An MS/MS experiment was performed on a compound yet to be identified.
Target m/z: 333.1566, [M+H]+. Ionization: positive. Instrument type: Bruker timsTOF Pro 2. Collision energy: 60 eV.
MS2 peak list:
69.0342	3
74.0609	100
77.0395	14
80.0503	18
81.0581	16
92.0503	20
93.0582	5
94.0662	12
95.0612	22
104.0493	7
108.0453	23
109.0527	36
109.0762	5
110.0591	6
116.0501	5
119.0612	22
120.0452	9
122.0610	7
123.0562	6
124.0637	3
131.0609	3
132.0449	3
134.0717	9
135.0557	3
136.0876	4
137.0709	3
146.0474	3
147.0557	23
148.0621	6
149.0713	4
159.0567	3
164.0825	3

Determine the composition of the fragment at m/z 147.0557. C8H7N2O+. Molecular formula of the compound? C16H20N4O4. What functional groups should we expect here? amide, methoxy, primary amine, benzene ring. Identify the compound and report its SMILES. COCC(N)C(=O)Nc1ccc(OCc2noc(C3CC3)n2)cc1.
